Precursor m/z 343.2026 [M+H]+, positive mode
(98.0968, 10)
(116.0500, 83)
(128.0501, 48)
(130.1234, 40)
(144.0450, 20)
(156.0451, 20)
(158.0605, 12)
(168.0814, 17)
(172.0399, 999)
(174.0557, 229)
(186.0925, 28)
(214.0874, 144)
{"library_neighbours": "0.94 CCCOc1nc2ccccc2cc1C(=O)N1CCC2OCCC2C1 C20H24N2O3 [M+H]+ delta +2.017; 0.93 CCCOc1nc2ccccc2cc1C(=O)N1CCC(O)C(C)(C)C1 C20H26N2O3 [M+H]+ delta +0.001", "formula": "C20H26N2O3", "fragments": "214.0874 C13H12NO2+, 174.0557 C10H8NO2+, 172.0399 C10H6NO2+, 128.0501 C9H6N+, 116.0500 C8H6N+", "smiles": "CCCOc1nc2ccccc2cc1C(=O)N1CCCC(COC)C1", "instrument": "Bruker timsTOF Pro 2", "collision_energy": "40 eV", "ccs": "183.2"}
